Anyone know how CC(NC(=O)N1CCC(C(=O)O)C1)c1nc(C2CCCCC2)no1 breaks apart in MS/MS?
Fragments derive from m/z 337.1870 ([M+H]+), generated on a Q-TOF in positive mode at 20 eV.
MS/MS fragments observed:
strong (>30%): 116.071 125.108 142.050 151.087 185.093 222.124 337.187
medium (5-30%): 98.060 196.145 213.087
weak (<5%): 70.065 83.086 112.051 114.055 124.039 211.072
Ion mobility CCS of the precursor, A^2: 184.9
